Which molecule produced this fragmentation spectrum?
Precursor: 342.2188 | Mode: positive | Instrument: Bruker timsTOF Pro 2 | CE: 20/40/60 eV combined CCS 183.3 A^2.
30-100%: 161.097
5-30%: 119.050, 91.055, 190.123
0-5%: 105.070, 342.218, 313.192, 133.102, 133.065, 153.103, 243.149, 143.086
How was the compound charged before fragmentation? [M+H]+. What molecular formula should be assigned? C20H27N3O2. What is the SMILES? Cn1cc(C2OCCC2CNCc2cccc3c2OC(C)(C)C3)cn1.
